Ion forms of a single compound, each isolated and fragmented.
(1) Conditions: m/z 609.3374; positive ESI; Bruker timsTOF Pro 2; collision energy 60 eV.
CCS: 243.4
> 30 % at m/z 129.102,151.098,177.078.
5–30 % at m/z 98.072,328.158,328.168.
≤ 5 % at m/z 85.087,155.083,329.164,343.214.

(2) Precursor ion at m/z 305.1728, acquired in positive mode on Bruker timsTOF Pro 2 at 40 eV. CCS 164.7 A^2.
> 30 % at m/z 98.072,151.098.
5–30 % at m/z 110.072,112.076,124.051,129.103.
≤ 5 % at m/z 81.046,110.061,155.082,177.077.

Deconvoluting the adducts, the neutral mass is 304.1651 from 609.3374 as [2M+H]+, 304.1655 from 305.1728 as [M+H]+.
Q: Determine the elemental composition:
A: C14H20N6O2
Q: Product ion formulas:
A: from the [2M+H]+ precursor, 177.078 C8H9N4O+, 151.098 C7H11N4+, 129.102 C6H13N2O+, 98.072 C4H8N3+, 85.087 C5H11N+
Q: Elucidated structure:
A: C(C#N)Cn1nc(NC(=O)NCC2CC(=O)N(C)C2)cc1C
